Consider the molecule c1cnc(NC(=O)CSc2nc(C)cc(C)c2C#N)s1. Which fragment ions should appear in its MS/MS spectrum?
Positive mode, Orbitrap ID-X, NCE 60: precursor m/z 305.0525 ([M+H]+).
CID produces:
strong (>30%): 177.0483 [C9H9N2S+]
medium (5-30%): 101.0169 [C3H5N2S+] 131.0605 [C8H7N2+] 133.0762 [C8H9N2+] 149.0711 150.0374 [C8H8NS+] 205.0433 [C10H9N2OS+]
weak (<5%): 104.0496 [C7H6N+]
